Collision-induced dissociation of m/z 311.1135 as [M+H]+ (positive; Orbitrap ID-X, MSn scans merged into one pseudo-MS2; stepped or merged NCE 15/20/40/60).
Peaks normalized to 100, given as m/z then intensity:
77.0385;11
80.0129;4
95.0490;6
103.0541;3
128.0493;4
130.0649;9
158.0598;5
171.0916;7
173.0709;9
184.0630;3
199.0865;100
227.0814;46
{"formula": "C16H14N4O3", "smiles": "CC(C(=O)Nc1ccon1)n1nc(-c2ccccc2)ccc1=O"}
